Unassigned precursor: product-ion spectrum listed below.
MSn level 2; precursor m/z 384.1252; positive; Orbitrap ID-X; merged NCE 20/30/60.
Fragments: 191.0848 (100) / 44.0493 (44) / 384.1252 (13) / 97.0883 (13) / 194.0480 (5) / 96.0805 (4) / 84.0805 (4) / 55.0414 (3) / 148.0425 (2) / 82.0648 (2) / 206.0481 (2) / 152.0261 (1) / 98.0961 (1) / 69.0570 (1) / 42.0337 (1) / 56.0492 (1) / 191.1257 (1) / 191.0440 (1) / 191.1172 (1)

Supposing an [M+H]+ ion, M works out to 384.1252 - 1.0073 = 383.1179 Da.
Formula: C16H22ClN5O2S, -0.9 ppm, RDBE 8 (one of 62 candidates at 5 ppm).
Observed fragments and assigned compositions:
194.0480 C9H9ClN3+, loss of C7H14N2O2S
191.0848 C7H15N2O2S+, loss of C9H8ClN3
97.0883 C6H11N+, loss of C10H12ClN4O2S
96.0805 C6H10N+, loss of C10H13ClN4O2S
44.0493 C2H6N+, loss of C14H17ClN4O2S
Annotation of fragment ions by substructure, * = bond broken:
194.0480 *c1nnc(-c2ccc(Cl)cc2)n1C
191.0848 *CN1CCC(S(=O)(=O)NC)CC1
97.0883 *CN1CCC(*)CC1
96.0805 *CN1CCC(*)CC1
Result: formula C16H22ClN5O2S, SMILES CNS(=O)(=O)C1CCN(Cc2nnc(-c3ccc(Cl)cc3)n2C)CC1
